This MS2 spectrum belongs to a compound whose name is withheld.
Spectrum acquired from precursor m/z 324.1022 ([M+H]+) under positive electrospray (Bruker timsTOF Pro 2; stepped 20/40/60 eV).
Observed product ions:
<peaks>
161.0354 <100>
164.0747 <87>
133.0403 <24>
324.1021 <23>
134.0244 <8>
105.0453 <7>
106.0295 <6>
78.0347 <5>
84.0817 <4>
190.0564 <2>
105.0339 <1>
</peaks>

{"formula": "C14H17N3O4S", "smiles": "CS(=O)(=O)CC1CCN(C(=O)c2c[nH]nc2-c2ccoc2)C1"}
